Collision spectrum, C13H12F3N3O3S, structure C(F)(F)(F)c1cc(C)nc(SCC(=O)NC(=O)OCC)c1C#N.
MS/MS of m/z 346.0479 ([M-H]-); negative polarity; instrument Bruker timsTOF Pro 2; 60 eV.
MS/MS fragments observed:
ABUNDANT	200.044, 183.016, 158.023, 138.016, 118.009
LESS ABUNDANT	226.023, 185.033, 159.016
